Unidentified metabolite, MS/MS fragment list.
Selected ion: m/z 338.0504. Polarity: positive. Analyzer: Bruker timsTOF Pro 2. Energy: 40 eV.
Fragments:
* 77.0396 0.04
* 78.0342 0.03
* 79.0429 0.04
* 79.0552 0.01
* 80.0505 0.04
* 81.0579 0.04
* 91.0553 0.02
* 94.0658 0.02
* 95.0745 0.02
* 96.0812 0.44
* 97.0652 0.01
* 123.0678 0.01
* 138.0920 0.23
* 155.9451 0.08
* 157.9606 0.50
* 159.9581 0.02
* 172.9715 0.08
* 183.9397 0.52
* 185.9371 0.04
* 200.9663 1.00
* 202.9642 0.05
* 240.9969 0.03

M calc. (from [M+H]+): 338.0504 - 1.0073 = 337.0431 Da
The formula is C14H16BrN3O2 (+1.6 ppm, RDBE 8).
Assign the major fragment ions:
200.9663 C6H6BrN2O+, loss of C8H11NO
183.9397 C6H3BrNO+, loss of C8H14N2O
172.9715 C5H6BrN2+, loss of C9H11NO2
157.9606 C5H5BrN+, loss of C9H12N2O2
155.9451 C5H3BrN+, loss of C9H14N2O2
138.0920 C8H12NO+, loss of C6H5BrN2O
96.0812 C6H10N+, loss of C8H7BrN2O2
Cleavage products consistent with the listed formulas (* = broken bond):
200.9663 *NC(=O)c1ccncc1Br
183.9397 *C(=O)c1ccncc1Br
157.9606 *c1ccncc1Br
155.9451 *c1ccncc1Br
ID: c1(C(C)(C)NC(=O)c2ccncc2Br)c(C)noc1C  FORMULA: C14H16BrN3O2
